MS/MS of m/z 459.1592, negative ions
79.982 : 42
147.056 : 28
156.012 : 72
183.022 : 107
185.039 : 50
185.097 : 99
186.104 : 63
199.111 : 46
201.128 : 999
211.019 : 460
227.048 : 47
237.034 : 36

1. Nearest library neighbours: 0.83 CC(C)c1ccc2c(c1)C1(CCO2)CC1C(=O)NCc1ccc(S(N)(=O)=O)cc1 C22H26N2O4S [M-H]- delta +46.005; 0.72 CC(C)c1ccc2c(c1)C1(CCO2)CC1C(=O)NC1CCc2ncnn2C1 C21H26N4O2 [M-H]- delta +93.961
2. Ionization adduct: [M+HCOO]-
3. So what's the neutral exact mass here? 414.1613
4. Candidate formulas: C22H26N2O4S (-0.8 ppm), C12H28Cl2N10S (+3.3 ppm), C13H27ClN6O7 (-4.8 ppm), C21H29Cl2FN2O (-7.5 ppm); 155 CHNOPSFCl formulas within 10 ppm
5. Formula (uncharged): C22H26N2O4S
6. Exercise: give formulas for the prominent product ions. 201.128 C14H17O-; 185.097 C13H13O-; 183.022 C7H7N2O2S-
7. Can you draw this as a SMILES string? c1ccc(S(N)(=O)=O)cc1CNC(=O)C1CC12CCOc1ccc(C(C)C)cc12
8. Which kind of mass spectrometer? Bruker timsTOF Pro 2
9. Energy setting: 60 eV
10. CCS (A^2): 206.9
